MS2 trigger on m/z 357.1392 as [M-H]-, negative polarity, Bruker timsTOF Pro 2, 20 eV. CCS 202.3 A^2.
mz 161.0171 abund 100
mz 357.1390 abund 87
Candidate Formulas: C18H28ClO3P (0.0 ppm), C18H22N4O2S (+0.4 ppm), C15H23FN4O3S (-2.8 ppm), C13H22F4N4OS (+4.0 ppm), C12H24F2N4O4S (-6.0 ppm); 76 CHNOPSFCl formulas within 10 ppm
Formula: C18H22N4O2S
Smiles: CC(C)(C)C1NC(=O)CCC1NC(=O)c1cnc(-c2ccccn2)s1
